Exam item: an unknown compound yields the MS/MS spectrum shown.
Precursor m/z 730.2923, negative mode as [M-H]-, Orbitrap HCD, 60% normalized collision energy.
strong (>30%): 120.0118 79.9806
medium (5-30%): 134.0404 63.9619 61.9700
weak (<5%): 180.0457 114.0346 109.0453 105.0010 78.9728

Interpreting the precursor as [M-H]- gives M = 730.2923 + 1.0073, i.e. 731.2996 Da.
Formula: C35H46FN5O9S, -0.6 ppm, RDBE 15 (one of 509 candidates at 5 ppm).
Peak-by-peak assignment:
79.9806 H2NO2S-, loss of C35H43FN4O7
78.9728 HNO2S-, loss of C35H44FN4O7
63.9619 O2S-, loss of C35H45FN5O7
61.9700 NOS-, loss of C35H45FN4O8
Which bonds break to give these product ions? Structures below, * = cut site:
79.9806 *NS(*)(=O)=O
78.9728 *NS(*)(=O)=O
Which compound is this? Danoprevir, C35H46FN5O9S, SMILES CC(C)(C)OC(=O)NC1CCCCCC=CC2CC2(C(=O)NS(=O)(=O)C2CC2)NC(=O)C2CC(OC(=O)N3Cc4cccc(F)c4C3)CN2C1=O.
